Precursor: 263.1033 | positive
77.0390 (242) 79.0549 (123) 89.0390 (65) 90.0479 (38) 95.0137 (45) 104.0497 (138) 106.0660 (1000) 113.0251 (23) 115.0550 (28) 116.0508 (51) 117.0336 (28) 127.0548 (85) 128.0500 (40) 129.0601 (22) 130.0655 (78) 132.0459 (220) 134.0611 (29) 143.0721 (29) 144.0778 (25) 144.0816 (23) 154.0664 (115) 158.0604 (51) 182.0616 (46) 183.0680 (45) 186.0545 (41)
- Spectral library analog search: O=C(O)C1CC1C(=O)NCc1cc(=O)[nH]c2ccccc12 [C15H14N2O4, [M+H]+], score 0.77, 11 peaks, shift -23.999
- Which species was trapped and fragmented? [M+H]+
- Give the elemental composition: C13H14N2O4
- Which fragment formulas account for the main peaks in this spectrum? 132.0459 C8H6NO+; 106.0660 C7H8N+; 77.0390 C6H5+
- Which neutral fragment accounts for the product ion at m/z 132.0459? C5H9NO3
- Any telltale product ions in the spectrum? 77.0390 = phenyl
- Compound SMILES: c1(CC(N)=O)ccc(NC(=O)C2(C(=O)O)CC2)cc1
- Which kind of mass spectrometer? Bruker timsTOF Pro 2
- Which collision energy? 60 eV
- Collision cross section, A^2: 164.3
